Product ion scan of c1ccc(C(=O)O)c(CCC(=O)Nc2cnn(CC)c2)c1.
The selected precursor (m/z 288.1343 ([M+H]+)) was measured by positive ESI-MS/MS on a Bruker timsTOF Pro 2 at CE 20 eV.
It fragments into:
270.125; 1.00 C15H16N3O2+ | 112.088; 0.91 C5H10N3+ | 242.130; 0.34 C14H16N3O+ | 288.135; 0.29 C15H18N3O3+ | 159.045; 0.23 C10H7O2+ | 224.119; 0.19 C14H14N3+ | 138.067; 0.14 C6H8N3O+ | 131.050; 0.14 C9H7O+ | 252.114; 0.13 C15H14N3O+ | 133.066; 0.11 C9H9O+ | 149.060; 0.09 C9H9O2+ | 177.055; 0.06 C10H9O3+ | 226.134; 0.04 C14H16N3+
